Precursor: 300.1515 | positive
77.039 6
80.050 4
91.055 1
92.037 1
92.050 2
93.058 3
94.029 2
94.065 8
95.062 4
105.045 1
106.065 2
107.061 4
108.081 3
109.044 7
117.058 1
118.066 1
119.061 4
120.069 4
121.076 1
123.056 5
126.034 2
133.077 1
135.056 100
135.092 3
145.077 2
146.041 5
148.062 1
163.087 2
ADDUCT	[M+H]+
NEUTRAL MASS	299.1434
CANDIDATE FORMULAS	C9H20ClF2N7 (+1.8 ppm), C9H25N5O2S2 (-2.5 ppm), C17H18FN3O (+2.8 ppm), C9H17N9O3 (-4.1 ppm), C7H16F3N9O (+4.1 ppm); 24 CHNOPSFCl formulas within 10 ppm
FORMULA	C17H18FN3O
PRECURSOR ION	C17H19FN3O+
SMILES	Cn1cc(C(=O)N2CCc3cc(F)ccc32)c(C2CCC2)n1
INSTRUMENT	Bruker timsTOF Pro 2
COLLISION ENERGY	60 eV
CCS	170.7
